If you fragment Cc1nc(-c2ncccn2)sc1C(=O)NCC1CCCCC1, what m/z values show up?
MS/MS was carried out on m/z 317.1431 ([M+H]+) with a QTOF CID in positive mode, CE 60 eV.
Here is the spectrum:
strong (>30%): 106.041 178.044 [C8H8N3S+]
medium (5-30%): 73.012 79.030 [C4H3N2+] 93.045 134.072 137.017 [C6H5N2S+]
weak (<5%): 107.061 118.053 120.056 123.002 [C5H3N2S+] 145.064 151.033 [C7H7N2S+] 176.028 [C8H6N3S+] 177.036 204.023 [C9H6N3OS+]
